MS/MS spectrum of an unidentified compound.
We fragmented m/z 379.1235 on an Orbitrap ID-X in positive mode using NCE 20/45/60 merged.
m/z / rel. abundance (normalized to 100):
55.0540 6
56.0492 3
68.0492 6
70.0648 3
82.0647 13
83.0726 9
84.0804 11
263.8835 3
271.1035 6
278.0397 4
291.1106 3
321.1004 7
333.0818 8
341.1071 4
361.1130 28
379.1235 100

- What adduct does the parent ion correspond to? [M+H]+
- Mass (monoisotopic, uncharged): 378.1167
- Which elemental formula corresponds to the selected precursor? C17H17F6N2O+
- Which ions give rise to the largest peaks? 361.1130 C17H15F6N2+, 84.0804 C5H10N+, 82.0647 C5H8N+
- Which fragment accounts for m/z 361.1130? C17H15F6N2+
- What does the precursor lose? H2O (water) to 361.1130
- Characteristic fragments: 84.0804 = tetrahydropyridinium (piperidine type)
- Chemical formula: C17H16F6N2O
- double_bond_equivalents: 8
- Class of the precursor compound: Organoheterocyclic compounds > Quinolines and derivatives > 4-quinolinemethanols
- Structural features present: alcohol; secondary amine; benzene ring; pyridine; piperidine; trifluoromethyl
- Can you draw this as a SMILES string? OC(c1cc(C(F)(F)F)nc2c(C(F)(F)F)cccc12)C1CCCCN1
- Putative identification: mefloquine
